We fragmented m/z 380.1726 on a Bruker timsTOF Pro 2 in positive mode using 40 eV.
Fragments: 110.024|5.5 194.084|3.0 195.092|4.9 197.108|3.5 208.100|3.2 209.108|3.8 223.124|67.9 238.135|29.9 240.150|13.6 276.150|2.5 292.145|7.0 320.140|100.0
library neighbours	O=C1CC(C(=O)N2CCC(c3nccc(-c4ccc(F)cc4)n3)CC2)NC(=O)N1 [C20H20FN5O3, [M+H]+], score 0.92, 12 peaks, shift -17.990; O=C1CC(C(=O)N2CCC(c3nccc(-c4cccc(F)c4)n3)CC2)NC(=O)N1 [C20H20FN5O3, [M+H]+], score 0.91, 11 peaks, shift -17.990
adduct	[M+H]+
neutral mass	379.1644
candidate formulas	C15H24F3N5OS (-0.1 ppm), C20H21N5O3 (+2.3 ppm), C14H29ClF3N3OS (-4.9 ppm), C17H27F2NO4S (+6.4 ppm), C10H22ClF4N9 (+8.0 ppm); 77 CHNOPSFCl formulas within 10 ppm
formula	C20H21N5O3
smiles	O=C1CC(C(=O)N2CCC(c3nccc(-c4ccccc4)n3)CC2)NC(=O)N1
